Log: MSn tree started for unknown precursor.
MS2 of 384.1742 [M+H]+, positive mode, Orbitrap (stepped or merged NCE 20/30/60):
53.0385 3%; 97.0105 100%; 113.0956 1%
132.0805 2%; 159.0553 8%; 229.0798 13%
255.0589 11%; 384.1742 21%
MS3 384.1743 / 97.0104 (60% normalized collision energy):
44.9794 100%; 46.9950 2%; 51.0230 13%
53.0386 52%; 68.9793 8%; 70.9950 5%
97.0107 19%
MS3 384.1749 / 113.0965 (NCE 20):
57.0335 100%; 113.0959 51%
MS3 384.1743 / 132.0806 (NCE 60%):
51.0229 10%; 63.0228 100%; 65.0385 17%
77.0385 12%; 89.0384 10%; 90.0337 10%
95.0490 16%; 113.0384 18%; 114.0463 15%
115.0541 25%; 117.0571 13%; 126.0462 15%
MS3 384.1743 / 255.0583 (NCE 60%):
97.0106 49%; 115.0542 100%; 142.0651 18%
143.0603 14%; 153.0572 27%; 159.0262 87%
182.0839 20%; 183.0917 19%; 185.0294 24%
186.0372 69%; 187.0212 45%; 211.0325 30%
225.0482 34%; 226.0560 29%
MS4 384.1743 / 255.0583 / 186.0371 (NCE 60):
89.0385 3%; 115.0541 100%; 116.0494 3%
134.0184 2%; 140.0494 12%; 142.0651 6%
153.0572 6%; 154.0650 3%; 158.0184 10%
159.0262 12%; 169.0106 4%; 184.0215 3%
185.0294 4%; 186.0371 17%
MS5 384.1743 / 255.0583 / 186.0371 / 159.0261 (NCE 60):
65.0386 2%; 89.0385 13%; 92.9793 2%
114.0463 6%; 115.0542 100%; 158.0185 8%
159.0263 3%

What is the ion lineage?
C21H26N3O2S+, minus C16H21N3O2 gives C5H5S+
C21H26N3O2S+, minus C14H13N3OS gives C7H13O+
C21H26N3O2S+, minus C7H15NO gives C14H11N2OS+
Formula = C21H25N3O2S
Smiles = Cc1nc2cc(C(=O)NC(C)C3CCCCO3)ccc2n1Cc1ccsc1
Name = 2-methyl-N-[1-(oxan-2-yl)ethyl]-1-[(thiophen-3-yl)methyl]-1H-1,3-benzodiazole-5-carboxamide
